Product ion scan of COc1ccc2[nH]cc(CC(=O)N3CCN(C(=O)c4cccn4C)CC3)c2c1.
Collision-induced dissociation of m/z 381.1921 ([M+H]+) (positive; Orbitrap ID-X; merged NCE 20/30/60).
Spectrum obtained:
>30%: 108.0444; 160.0757
5-30%: 53.0386; 80.0494; 145.0523; 188.0707; 194.1288; 267.1130; 272.1398; 295.1080; 300.1346
<5%: 117.0573; 381.1922
